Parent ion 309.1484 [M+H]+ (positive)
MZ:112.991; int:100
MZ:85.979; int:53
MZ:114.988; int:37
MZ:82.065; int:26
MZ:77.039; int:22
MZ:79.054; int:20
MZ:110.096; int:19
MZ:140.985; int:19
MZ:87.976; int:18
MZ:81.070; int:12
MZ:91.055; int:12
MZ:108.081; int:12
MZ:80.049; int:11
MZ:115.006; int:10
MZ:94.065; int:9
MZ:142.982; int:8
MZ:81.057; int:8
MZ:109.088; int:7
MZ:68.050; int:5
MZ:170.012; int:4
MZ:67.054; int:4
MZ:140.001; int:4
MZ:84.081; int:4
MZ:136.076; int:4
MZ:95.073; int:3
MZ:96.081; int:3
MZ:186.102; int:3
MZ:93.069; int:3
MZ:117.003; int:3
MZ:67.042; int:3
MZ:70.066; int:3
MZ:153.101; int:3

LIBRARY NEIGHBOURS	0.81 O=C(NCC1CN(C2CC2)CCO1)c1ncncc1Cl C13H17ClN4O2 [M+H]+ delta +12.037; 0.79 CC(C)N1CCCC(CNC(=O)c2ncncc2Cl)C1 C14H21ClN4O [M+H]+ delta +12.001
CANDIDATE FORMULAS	C11H22FN4O3P (-0.8 ppm), C15H21ClN4O (+2.4 ppm), C13H26ClN2O2P (-3.0 ppm); 36 CHNOPSFCl formulas within 10 ppm
FORMULA	C15H21ClN4O
FRAGMENTS	140.985 C5H2ClN2O+; 112.991 C4H2ClN2+; 110.096 C7H12N+; 91.055 C7H7+; 82.065 C5H8N+; 81.070 C6H9+; 79.054 C6H7+; 77.039 C6H5+
SMILES	CC(C)N1C2CCC1CN(C(=O)c1ncncc1Cl)CC2
NAME	3-(5-chloropyrimidine-4-carbonyl)-9-(propan-2-yl)-3,9-diazabicyclo[4.2.1]nonane
INSTRUMENT	Bruker timsTOF Pro 2
COLLISION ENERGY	60 eV
CCS	165.7
